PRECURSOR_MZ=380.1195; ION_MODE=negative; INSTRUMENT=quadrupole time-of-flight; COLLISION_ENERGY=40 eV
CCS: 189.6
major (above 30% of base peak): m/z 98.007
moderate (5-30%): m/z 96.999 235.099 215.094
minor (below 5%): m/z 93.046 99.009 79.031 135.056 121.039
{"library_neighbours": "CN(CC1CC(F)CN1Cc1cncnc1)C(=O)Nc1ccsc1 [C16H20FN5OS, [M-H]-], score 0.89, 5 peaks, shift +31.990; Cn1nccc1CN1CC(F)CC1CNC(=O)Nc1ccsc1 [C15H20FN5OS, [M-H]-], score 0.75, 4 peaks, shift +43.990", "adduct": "[M+HCOO]-", "formula": "C15H18FN5OS", "fragments": "98.007 C4H4NS-; 96.999 C4H3NS-", "smiles": "c1ncncc1CN1CC(F)CC1CNC(=O)Nc1ccsc1"}
